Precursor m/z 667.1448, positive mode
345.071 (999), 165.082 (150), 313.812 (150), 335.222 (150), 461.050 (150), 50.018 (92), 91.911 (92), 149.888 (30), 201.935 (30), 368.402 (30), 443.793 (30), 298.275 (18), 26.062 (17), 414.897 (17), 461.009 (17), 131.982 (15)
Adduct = [2M+Na]+
Neutral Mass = 322.0787
Formula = C15H15FN2O3S
Rdbe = 9
Smiles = CC(CNC(=O)c1cc(C(N)=O)cs1)Oc1ccc(F)cc1
Name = N2-[2-(4-fluorophenoxy)propyl]thiophene-2,4-dicarboxamide
Instrument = Bruker timsTOF Pro 2
Collision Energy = stepped 20/40/60 eV
Ccs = 237.6
